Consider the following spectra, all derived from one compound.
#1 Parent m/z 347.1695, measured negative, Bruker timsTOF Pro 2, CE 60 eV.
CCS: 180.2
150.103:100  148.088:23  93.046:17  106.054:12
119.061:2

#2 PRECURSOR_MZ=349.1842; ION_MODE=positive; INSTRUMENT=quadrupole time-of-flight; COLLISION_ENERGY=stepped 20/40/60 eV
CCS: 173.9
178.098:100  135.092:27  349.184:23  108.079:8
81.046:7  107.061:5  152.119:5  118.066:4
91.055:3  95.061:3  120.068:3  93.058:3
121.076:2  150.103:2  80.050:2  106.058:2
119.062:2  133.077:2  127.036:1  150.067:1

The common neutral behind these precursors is 348.1768 from 347.1695 as [M-H]-; 348.1769 from 349.1842 as [M+H]+.
1. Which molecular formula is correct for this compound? C18H22F2N4O
2. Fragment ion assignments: from the [M+H]+ precursor, 178.098 C9H12N3O+, 135.092 C8H11N2+, 120.068 C7H8N2+, 118.066 C8H8N+
3. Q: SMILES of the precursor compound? CC(CNC(=O)N1CCC(c2c[nH]cn2)CC1)c1ccc(F)cc1F
4. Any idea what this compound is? N-[2-(2,4-difluorophenyl)propyl]-4-(1H-imidazol-4-yl)piperidine-1-carboxamide
